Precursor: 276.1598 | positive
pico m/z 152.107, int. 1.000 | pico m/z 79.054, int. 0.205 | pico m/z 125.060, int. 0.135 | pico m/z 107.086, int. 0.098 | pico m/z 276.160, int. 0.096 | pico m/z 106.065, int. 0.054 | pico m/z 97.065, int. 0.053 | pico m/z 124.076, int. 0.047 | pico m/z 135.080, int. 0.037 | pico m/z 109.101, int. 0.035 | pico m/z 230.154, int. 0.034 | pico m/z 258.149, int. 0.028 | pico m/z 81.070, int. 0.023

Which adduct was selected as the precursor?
[M+H]+
Candidate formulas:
C9H21N7OS (-1.1 ppm), C16H21NO3 (+1.4 ppm), C14H23F2NS (+2.2 ppm), C13H22FNO4 (-2.8 ppm), C11H22ClN5O (+4.5 ppm)
Empirical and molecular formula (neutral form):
C16H21NO3
Precursor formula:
C16H22NO3+
Main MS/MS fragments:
152.107 C9H14NO+; 125.060 C7H9O2+; 79.054 C6H7+
Which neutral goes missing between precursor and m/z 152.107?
C7H8O2
In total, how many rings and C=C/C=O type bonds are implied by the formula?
7
Structure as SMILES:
O=C(O)C1CC=CC(NC(=O)C2CC3C=CC2CC3)C1
Instrument:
Orbitrap ID-X
Which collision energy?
NCE 30%
